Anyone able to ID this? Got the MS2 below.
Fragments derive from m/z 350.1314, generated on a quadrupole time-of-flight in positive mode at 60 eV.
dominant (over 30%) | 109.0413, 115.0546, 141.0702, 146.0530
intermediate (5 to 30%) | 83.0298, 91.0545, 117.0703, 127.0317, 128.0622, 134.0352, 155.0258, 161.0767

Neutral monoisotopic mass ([M+H]+): 350.1314 - 1.0073 = 349.1241 Da
Of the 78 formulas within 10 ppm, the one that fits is C17H17F2N3O3 (+0.9 ppm, RDBE 10).
Peak-by-peak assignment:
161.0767 C11H10F+, loss of C6H8FN3O3
141.0702 C11H9+, loss of C6H9F2N3O3
117.0703 C9H9+, loss of C8H9F2N3O3
115.0546 C9H7+, loss of C8H11F2N3O3
91.0545 C7H7+, loss of C10H11F2N3O3
The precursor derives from 5-{[(3,3-difluoro-1-phenylcyclobutyl)methyl]carbamoyl}-1-methyl-1H-pyrazole-4-carboxylic acid (C17H17F2N3O3), SMILES OC(=O)c1cnn(C)c1C(=O)NCC1(c2ccccc2)CC(F)(F)C1.
